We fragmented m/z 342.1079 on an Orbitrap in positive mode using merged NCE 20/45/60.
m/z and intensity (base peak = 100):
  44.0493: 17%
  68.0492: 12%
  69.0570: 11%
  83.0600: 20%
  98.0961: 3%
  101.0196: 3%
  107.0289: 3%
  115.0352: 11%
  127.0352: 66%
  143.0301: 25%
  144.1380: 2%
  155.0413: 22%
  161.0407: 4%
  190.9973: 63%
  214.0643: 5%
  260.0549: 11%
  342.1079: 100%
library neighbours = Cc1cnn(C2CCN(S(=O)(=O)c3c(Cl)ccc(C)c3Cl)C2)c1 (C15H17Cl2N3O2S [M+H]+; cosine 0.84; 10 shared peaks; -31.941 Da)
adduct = [M+H]+
candidate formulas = C15H17F2N3O2S (-1.0 ppm), C7H19ClF3N7OS (-1.8 ppm), C9H20Cl2F3N5O (+2.7 ppm); 40 CHNOPSFCl formulas within 5 ppm
formula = C15H17F2N3O2S
fragments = 190.9973 C7H5F2O2S+, 127.0352 C7H5F2+, 83.0600 C4H7N2+
smiles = Cc1cnn(C2CCN(S(=O)(=O)c3cc(F)c(C)cc3F)C2)c1
